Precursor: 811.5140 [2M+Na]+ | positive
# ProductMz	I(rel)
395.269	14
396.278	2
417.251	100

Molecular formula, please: C25H34N2O2. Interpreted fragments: 417.251 C25H34N2NaO2+. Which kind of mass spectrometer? Bruker timsTOF Pro 2. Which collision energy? 40 eV. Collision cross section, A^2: 285.5.
